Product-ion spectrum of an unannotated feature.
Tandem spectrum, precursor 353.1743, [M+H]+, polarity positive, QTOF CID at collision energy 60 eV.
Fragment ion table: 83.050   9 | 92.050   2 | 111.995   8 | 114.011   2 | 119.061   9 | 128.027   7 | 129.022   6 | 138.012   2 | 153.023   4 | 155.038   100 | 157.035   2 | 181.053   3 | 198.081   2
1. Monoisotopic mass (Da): 352.1666
2. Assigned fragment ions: 155.038 C7H8ClN2+; 119.061 C7H7N2+; 83.050 C5H7O+
3. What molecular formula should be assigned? C17H25ClN4O2
4. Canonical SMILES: O=C(C(CN)C1CCOCC1)N1CCN(c2ncccc2Cl)CC1
